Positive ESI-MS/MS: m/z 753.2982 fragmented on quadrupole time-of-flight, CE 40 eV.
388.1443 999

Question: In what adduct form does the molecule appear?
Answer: [2M+Na]+
Question: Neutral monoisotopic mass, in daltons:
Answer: 365.1540
Question: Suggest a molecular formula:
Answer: C21H20FN3O2
